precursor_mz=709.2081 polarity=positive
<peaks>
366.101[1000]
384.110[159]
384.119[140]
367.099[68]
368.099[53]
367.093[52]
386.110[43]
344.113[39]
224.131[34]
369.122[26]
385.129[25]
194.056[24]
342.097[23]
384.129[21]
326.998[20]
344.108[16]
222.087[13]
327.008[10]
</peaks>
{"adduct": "[2M+Na]+", "formula": "C16H17N5O2S", "precursor_ion": "C32H34N10NaO4S2+", "instrument": "Bruker timsTOF Pro 2", "collision_energy": "40 eV", "ccs": "246.3"}
